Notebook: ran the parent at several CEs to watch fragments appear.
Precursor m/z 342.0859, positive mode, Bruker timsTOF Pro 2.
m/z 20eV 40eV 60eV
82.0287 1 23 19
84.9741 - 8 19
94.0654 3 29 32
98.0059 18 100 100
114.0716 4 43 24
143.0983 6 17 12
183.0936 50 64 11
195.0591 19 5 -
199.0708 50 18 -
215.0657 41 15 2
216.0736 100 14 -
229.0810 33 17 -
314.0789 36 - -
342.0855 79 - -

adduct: [M+H]+
fragments: 215.0657 C9H12FN2OS+, 199.0708 C9H12FN2S+, 195.0591 C9H11N2OS+, 143.0983 C7H12FN2+, 114.0716 C6H9FN+, 98.0059 C4H4NS+, 94.0654 C6H8N+, 82.0287 C4H4NO+
formula: C13H16FN5OS2
smiles: C(=O)(c1cnns1)N(C)CC1CC(F)CN1Cc1nccs1
